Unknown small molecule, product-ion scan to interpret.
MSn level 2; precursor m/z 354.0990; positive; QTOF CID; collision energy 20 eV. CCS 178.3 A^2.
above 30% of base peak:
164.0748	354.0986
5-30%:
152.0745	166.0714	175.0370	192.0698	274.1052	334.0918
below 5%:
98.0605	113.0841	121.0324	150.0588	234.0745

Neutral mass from [M+H]+: 354.0990 - 1.0073 = 353.0917 Da.
Formula: C14H18F3NO4S, +2.4 ppm, RDBE 5 (one of 98 candidates at 10 ppm).
Fragment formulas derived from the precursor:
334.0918 C14H18F2NO4S+, loss of hydrogen fluoride (FH)
274.1052 C13H15F3NO2+, loss of CH4O2S
192.0698 C7H14NO3S+, loss of C7H5F3O
175.0370 C8H6F3O+, loss of C6H13NO3S
164.0748 C6H14NO2S+, loss of C8H5F3O2
152.0745 C5H14NO2S+, loss of C9H5F3O2
121.0324 C4H9O2S+, loss of C10H10F3NO2
Fragmentation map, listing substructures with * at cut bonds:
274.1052 *CC(C)N(C)C(=O)COc1ccc(C(F)(F)F)cc1
192.0698 *CC(=O)N(C)C(C)CS(C)(=O)=O
175.0370 *COc1ccc(C(F)(F)F)cc1
152.0745 *N(C)C(C)CS(C)(=O)=O
Taken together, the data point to CC(CS(C)(=O)=O)N(C)C(=O)COc1ccc(C(F)(F)F)cc1 (C14H18F3NO4S).
